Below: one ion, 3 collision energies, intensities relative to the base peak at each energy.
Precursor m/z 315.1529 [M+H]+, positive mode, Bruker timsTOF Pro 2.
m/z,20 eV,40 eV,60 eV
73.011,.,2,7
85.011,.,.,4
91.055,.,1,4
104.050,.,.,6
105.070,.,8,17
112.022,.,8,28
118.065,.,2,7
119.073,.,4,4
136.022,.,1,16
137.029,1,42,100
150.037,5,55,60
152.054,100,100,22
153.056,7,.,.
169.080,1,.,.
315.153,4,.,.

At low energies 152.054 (C8H10NS+) dominates the spectrum; 137.029 (C7H7NS+) does so at high energies.
formula	C18H22N2OS
smiles	Cc1cnc(C(NC(=O)CC(C)c2ccccc2)C2CC2)s1
